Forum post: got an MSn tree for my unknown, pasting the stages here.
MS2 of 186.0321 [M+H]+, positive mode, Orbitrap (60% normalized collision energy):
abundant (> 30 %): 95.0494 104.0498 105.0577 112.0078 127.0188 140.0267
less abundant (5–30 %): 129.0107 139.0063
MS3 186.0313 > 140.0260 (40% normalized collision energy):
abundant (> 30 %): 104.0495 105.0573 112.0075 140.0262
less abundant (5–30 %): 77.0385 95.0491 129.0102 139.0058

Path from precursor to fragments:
C8H9ClNO2+ -(CH2O2)-> C7H7ClN+
{"formula": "C8H8ClNO2", "smiles": "O=C(O)CNc1ccc(Cl)cc1"}
